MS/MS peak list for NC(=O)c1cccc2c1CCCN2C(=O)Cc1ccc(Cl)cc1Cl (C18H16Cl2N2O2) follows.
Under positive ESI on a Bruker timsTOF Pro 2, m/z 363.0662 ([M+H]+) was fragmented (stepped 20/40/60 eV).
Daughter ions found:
- WEAK (0-5%): 123.0001	132.0810	177.1023
- MEDIUM (5-30%): 134.0970	320.0611
- STRONG (30-100%): 106.0655	158.9767	363.0663
